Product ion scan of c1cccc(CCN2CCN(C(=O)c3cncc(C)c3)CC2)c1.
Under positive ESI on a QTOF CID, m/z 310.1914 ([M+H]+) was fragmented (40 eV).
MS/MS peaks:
{"data": {"77.039": [4, "C6H5+"], "79.054": [6, "C6H7+"], "92.050": [96, "C6H6N+"], "103.054": [6, "C8H7+"], "105.070": [69, "C8H9+"], "120.044": [100, "C7H6NO+"], "163.087": [7, "C9H11N2O+"], "189.103": [18, "C11H13N2O+"], "189.139": [3, "C12H17N2+"], "267.149": [4, "C17H19N2O+"]}}
CCS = 181.0
